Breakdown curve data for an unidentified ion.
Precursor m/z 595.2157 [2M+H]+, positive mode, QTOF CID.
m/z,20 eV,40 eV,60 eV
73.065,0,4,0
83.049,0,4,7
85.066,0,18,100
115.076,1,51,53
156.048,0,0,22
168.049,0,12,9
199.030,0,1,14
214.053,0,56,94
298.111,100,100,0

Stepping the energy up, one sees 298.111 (C14H20NO4S+) lose its lead to 85.066 (C5H9O+).
1. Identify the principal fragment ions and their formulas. 298.111 C14H20NO4S+; 214.053 C9H12NO3S+; 156.048 C7H10NOS+; 115.076 C6H11O2+; 85.066 C5H9O+
2. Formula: C14H19NO4S
3. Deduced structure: CS(=O)c1cccc(NC(=O)COCC2CCCO2)c1
